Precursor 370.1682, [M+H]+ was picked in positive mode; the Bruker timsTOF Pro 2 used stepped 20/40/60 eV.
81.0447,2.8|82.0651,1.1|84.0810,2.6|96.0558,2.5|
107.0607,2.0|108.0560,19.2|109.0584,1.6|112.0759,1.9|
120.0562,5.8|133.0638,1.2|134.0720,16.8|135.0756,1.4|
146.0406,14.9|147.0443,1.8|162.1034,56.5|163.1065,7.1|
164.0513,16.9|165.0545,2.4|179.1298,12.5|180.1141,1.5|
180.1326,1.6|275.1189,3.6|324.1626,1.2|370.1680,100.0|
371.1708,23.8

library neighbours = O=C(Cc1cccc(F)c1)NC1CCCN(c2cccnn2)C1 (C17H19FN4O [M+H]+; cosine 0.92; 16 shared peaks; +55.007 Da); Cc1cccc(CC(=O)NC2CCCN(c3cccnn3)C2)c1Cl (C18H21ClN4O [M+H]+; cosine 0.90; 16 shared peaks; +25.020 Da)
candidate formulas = C19H20FN5O2 (+2.2 ppm), C14H29ClN3O4P (+6.8 ppm), C12H25FN5O5P (+8.6 ppm), C24H20FN3 (-8.7 ppm); 60 CHNOPSFCl formulas within 10 ppm
formula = C19H20FN5O2
groups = amide, lactam, benzene ring, piperidine, aryl fluoride
smiles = c1(F)ccc2c(c1)NC(=O)CC2C(=O)NC1CCCN(c2cccnn2)C1
name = 7-fluoro-2-oxo-N-[1-(pyridazin-3-yl)piperidin-3-yl]-1,2,3,4-tetrahydroquinoline-4-carboxamide
